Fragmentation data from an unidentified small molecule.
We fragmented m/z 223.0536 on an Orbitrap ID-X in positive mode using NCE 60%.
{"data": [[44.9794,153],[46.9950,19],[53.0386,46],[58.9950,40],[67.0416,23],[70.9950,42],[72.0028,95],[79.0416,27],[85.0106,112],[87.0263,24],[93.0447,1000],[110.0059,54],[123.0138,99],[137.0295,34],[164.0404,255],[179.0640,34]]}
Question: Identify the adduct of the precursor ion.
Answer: [M+H]+
Question: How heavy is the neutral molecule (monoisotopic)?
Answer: 222.0463
Question: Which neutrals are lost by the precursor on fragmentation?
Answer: CO2 (carbon dioxide) to 179.0640
Question: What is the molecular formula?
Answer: C10H10N2O2S
Question: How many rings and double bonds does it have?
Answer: 7
Question: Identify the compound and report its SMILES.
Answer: CCc1nc(-n2cccc2)sc1C(=O)O
